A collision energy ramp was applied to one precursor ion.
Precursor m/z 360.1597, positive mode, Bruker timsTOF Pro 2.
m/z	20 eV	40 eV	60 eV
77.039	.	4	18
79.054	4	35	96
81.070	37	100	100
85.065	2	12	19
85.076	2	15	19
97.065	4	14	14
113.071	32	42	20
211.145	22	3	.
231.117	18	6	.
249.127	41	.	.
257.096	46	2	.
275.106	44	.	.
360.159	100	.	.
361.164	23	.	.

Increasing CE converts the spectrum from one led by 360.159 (C15H26N3O5S+) to one led by 81.070 (C6H9+).
{"adduct": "[M+H]+", "fragments": "275.106 C11H19N2O4S+; 257.096 C11H17N2O3S+; 249.127 C10H21N2O3S+; 231.117 C10H19N2O2S+; 113.071 C5H9N2O+; 97.065 C6H9O+; 85.076 C4H9N2+; 85.065 C5H9O+", "formula": "C15H25N3O5S", "smiles": "O=S(=O)(CC1CCCCO1)N1CCN(C(=O)C(=O)NC2CC2)CC1", "name": "N-cyclopropyl-2-{4-[(oxan-2-yl)methanesulfonyl]piperazin-1-yl}-2-oxoacetamide"}
